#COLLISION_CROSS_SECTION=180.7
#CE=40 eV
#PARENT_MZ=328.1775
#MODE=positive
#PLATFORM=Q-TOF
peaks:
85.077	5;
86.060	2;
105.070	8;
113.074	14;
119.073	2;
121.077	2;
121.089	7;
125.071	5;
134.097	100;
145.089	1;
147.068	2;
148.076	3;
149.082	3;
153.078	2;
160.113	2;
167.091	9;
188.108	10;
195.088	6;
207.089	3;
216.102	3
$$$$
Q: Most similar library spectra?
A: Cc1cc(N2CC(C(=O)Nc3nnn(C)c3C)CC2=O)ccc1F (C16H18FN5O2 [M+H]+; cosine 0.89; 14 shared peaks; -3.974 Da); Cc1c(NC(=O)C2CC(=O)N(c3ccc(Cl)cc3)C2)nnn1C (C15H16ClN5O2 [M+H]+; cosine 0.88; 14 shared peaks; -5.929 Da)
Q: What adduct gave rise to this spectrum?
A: [M+H]+
Q: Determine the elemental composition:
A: C17H21N5O2
Q: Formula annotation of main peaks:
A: 188.108 C12H14NO+; 134.097 C9H12N+; 105.070 C8H9+
Q: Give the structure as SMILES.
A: Cc1cccc(N2CC(C(=O)Nc3nnn(C)c3C)CC2=O)c1C
Q: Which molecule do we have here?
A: N-(1,5-dimethyl-1H-1,2,3-triazol-4-yl)-1-(2,3-dimethylphenyl)-5-oxopyrrolidine-3-carboxamide
